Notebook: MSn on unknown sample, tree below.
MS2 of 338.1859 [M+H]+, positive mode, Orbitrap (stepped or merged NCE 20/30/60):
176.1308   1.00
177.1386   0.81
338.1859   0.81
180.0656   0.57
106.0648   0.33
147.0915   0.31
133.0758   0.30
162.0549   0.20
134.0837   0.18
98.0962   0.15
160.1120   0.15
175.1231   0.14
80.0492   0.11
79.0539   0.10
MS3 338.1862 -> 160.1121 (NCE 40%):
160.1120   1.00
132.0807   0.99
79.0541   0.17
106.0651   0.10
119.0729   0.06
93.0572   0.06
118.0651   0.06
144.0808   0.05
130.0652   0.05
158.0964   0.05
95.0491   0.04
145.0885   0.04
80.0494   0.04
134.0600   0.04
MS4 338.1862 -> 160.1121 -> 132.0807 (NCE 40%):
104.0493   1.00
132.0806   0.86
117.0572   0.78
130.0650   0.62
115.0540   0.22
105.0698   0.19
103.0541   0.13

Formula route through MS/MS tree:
C20H24N3O2+ -(C9H10N2O2)-> C11H14N+ -(C2H4)-> C9H10N+
formula: C20H23N3O2
smiles: O=C(c1ccc(C2CC2)[nH]c1=O)N1CCCCCC1c1ccncc1
